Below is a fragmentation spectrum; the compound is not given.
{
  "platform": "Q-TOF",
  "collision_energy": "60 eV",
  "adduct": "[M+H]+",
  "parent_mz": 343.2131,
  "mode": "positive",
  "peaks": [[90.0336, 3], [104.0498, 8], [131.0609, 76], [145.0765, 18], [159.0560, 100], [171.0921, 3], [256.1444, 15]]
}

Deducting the [M+H]+ adduct from the precursor gives 343.2131 - 1.0073 = 342.2058 Da.
33 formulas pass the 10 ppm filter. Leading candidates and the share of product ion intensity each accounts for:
C19H26N4O2 +0.7 ppm, 99%
C17H25F3N4 +7.9 ppm, 54%
C15H22N10 +8.6 ppm, 54%
Anyone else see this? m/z 159.0560 fits C9H7N2O+ from C19H26N4O2 but nothing from C15H22N10.
The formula C19H26N4O2 best accounts for the observed fragments, at +0.7 ppm and RDBE 9.
MS2 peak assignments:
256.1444 C15H18N3O+, loss of morpholine (C4H9NO)
159.0560 C9H7N2O+, loss of C10H20N2O
131.0609 C8H7N2+, loss of C11H20N2O2
104.0498 C7H6N+, loss of C12H21N3O2
Possible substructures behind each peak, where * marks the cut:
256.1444 *CC1CCCCN1C(=O)c1ccc2[nH]c(C)nc2c1
159.0560 *C(=O)c1ccc2[nH]c(C)nc2c1
131.0609 *c1ccc2[nH]c(C)nc2c1
Taken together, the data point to Cc1nc2cc(C(=O)N3CCCCC3CN3CCOCC3)ccc2[nH]1 (C19H26N4O2).
